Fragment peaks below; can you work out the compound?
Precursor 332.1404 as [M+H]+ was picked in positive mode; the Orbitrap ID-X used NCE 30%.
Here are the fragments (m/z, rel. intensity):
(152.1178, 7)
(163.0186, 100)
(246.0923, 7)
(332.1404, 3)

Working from [M+H]+: M = 332.1404 - 1.0073 = 331.1331 Da.
formula_candidates=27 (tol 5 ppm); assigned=C17H18FN3O3; error=-0.3 ppm; rdbe=10
Fragment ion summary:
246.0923 C14H13FNO2+, loss of C3H6N2O
163.0186 C9H4FO2+, loss of C8H15N3O
152.1178 C8H14N3+, loss of C9H5FO3
Structural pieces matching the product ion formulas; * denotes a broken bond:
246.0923 *C1CCN(C(=O)c2cc(F)cc3ccoc23)CC1
163.0186 *C(=O)c1cc(F)cc2ccoc12
The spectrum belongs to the C17H18FN3O3 compound O=C(c1cc(F)cc2ccoc12)N1CCC(N2CCNC2=O)CC1.
